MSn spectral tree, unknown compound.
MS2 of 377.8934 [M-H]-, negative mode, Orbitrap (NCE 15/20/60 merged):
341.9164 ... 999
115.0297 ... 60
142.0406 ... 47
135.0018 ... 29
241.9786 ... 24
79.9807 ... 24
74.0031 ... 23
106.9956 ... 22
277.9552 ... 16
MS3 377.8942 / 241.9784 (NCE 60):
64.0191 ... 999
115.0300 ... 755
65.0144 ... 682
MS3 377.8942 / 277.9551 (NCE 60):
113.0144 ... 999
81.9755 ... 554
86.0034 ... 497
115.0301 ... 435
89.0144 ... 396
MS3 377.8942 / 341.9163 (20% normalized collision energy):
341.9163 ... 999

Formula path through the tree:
C8H7Cl3N3O4S2-, minus ClH gives C8H6Cl2N3O4S2-
formula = C8H8Cl3N3O4S2
smiles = Nc1cc(C(Cl)=C(Cl)Cl)c(S(N)(=O)=O)cc1S(N)(=O)=O
name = Clorsulon
